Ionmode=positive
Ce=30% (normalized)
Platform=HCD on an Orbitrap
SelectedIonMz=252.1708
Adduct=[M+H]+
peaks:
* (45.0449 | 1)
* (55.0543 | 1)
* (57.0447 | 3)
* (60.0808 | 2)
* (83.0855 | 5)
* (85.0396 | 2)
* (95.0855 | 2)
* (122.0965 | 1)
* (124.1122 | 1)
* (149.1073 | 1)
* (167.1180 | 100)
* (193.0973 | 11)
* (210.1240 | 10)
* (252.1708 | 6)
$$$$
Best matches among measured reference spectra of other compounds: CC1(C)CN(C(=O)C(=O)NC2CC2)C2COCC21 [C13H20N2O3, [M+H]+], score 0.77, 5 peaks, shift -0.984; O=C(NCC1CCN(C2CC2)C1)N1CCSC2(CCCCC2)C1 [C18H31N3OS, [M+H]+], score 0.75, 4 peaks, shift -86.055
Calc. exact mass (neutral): 251.1634
Based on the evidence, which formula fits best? C13H21N3O2
Annotate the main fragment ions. 210.1240 C10H16N3O2+; 193.0973 C10H13N2O2+; 167.1180 C9H15N2O+
NEUTRAL_LOSSES: C3H6 (propene) to 210.1240
Hydrogen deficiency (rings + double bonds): 5
Structure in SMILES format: CC(C)NC(=O)Nc1cc(C2(C)CCCC2)on1
